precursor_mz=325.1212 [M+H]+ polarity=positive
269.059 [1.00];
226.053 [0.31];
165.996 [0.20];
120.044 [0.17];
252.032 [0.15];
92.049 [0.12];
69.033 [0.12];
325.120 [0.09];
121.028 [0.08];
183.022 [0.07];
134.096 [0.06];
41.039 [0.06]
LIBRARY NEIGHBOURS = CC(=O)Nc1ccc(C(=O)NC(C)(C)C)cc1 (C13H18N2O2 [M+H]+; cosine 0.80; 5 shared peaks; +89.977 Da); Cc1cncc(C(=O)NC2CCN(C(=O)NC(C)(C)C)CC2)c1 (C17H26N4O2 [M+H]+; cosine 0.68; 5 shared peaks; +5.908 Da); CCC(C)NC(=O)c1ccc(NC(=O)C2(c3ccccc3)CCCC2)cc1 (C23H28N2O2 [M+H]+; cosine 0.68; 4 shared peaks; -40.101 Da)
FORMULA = C15H20N2O4S
PRECURSOR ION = C15H21N2O4S+
RDBE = 7
SMILES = c1(N2C(=O)C(C)CS2(=O)=O)ccc(C(=O)NC(C)(C)C)cc1
INSTRUMENT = Orbitrap ID-X, MSn scans merged into one pseudo-MS2
COLLISION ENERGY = merged NCE 20/30/40/60
